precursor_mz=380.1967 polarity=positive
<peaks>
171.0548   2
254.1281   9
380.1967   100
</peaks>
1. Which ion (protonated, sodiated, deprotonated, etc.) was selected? [M+H]+
2. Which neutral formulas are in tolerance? C22H25N3O3 (-0.4 ppm), C19H29ClF3NO (+1.2 ppm), C20H30NO4P (-4.8 ppm), C15H30FN5OS2 (+4.9 ppm); 29 CHNOPSFCl formulas within 5 ppm
3. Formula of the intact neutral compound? C22H25N3O3
4. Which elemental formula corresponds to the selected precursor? C22H26N3O3+
5. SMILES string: CCc1ccc(NC(=O)Cn2c(C(C)C)nc3cc4c(cc32)OCCO4)cc1
6. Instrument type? Orbitrap ID-X
7. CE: NCE 20%
